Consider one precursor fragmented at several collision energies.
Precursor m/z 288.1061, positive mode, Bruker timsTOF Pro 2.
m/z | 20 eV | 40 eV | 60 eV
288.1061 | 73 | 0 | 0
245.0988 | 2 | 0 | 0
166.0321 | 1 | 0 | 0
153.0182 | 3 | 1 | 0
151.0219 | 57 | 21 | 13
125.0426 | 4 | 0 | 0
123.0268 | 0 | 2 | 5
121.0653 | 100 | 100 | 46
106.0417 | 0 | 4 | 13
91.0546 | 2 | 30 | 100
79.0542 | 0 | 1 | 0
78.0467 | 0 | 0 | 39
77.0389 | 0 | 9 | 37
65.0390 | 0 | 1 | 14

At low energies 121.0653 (C8H9O+) dominates the spectrum; 91.0546 (C7H7+) does so at high energies.
Which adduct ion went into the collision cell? [M+H]+
Peak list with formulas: 151.0219 C8H7OS+, 121.0653 C8H9O+, 106.0417 C7H6O+, 91.0546 C7H7+, 78.0467 C6H6+, 77.0389 C6H5+, 65.0390 C5H5+
What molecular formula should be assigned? C16H17NO2S
Can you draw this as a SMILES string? COc1cccc(CNC(=O)c2cc3c(s2)CCC3)c1
